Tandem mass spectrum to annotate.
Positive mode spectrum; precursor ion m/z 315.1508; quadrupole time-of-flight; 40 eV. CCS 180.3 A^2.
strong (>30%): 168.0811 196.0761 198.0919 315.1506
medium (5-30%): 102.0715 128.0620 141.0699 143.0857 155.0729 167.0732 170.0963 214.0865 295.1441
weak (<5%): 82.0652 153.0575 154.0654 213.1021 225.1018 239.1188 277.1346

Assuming [M+H]+, subtracting the adduct gives 315.1508 - 1.0073 = 314.1435 Da for the neutral.
Accurate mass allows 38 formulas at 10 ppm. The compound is C18H19FN2O2 (+1.5 ppm, 10 rings plus double bonds).
Major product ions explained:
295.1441 C18H19N2O2+, loss of hydrogen fluoride (FH)
198.0919 C13H12NO+, loss of C5H8FNO
196.0761 C13H10NO+, loss of C5H10FNO
170.0963 C12H12N+, loss of C6H8FNO2
168.0811 C12H10N+, loss of C6H10FNO2
167.0732 C12H9N+, loss of C6H11FNO2
155.0729 C11H9N+, loss of C7H11FNO2
Proposed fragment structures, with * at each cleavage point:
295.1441 *C1CC(CO)N(C(=O)c2cncc(-c3cccc(C)c3)c2)C1
198.0919 *C(=O)c1cncc(-c2cccc(C)c2)c1
196.0761 *C(=O)c1cncc(-c2cccc(C)c2)c1
170.0963 *c1cncc(-c2cccc(C)c2)c1
Spectrum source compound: Cc1cccc(-c2cncc(C(=O)N3CC(F)CC3CO)c2)c1, C18H19FN2O2.
